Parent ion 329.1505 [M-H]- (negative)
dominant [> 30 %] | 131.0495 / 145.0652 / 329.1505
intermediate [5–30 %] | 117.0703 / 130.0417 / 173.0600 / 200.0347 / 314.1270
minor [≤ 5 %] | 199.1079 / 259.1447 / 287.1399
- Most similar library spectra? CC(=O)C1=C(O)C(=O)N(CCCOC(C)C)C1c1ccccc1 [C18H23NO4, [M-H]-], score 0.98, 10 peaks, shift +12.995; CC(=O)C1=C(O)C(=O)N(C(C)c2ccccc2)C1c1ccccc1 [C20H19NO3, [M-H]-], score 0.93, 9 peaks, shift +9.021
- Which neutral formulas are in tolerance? C18H22N2O4 (-0.5 ppm), C15H26ClF3O2 (+1.3 ppm), C10H24ClFN6O3 (-1.4 ppm), C13H25F3N2O2S (-3.4 ppm), C14H29F2O2PS (-4.9 ppm); 24 CHNOPSFCl formulas within 5 ppm
- What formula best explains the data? C18H22N2O4
- Product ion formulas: 314.1270 C17H18N2O4-, 145.0652 C10H9O-, 131.0495 C9H7O-, 130.0417 C9H6O-, 117.0703 C9H9-
- Structure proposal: CC(=O)C1=C(O)C(=O)N(CCN2CCOCC2)C1c1ccccc1
- Instrument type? Orbitrap ID-X
- Energy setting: NCE 45%
